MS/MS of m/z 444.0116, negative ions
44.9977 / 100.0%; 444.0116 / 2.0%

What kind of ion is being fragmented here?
[M+HCOO]-
Provide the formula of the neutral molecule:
C16H18BrNO4S
SMILES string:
O=C(C1CC12CCS(=O)(=O)CC2)N1CCOc2c(Br)cccc21
MS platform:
Orbitrap ID-X
Which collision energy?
NCE 15%
